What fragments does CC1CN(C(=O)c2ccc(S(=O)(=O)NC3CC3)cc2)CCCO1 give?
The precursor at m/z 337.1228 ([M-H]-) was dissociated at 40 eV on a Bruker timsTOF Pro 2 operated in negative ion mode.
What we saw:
130.0660 3 C9H8N-
218.1184 100 C13H16NO2-
233.1295 3
234.1132 34
273.1602 21
282.0811 17 C13H16NO4S-
CCS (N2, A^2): 184.8
